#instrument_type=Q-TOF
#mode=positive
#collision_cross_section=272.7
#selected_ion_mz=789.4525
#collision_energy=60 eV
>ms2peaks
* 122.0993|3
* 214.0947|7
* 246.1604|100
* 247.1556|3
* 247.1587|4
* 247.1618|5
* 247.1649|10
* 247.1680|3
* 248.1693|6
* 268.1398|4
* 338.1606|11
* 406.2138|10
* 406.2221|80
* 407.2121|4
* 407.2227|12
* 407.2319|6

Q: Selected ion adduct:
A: [2M+Na]+
Q: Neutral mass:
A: 383.2321
Q: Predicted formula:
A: C21H29N5O2
Q: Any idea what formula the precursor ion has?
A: C42H58N10NaO4+
Q: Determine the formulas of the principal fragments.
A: 406.2221 C21H29N5NaO2+, 338.1606 C18H20N5O2+, 246.1604 C14H20N3O+
Q: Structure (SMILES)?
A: C1CCC(c2noc(CN3CC4CCCC4(c4nc(CC5CC5)no4)C3)n2)C1
